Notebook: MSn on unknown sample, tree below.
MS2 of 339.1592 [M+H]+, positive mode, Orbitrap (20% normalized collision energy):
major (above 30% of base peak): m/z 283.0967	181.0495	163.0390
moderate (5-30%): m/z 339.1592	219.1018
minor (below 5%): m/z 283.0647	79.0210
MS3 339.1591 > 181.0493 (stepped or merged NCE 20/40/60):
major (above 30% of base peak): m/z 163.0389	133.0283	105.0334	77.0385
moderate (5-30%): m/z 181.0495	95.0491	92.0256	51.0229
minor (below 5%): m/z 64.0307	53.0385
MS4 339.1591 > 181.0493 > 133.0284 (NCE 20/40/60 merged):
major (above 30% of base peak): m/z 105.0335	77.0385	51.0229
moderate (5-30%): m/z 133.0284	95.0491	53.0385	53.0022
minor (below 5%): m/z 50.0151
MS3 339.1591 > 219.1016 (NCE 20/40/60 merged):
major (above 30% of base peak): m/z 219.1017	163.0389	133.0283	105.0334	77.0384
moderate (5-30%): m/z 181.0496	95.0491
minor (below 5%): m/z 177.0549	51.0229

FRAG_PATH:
C21H23O4+ -(C8H8O)-> C13H15O3+
formula: C21H22O4
class: Phenylpropanoids and polyketides > Linear 1,3-diarylpropanoids
np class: Shikimates and Phenylpropanoids > Flavonoids
name: 4-Hydroxyderricin
smiles: COc1ccc(C(=O)C=Cc2ccc(O)cc2)c(O)c1CC=C(C)C
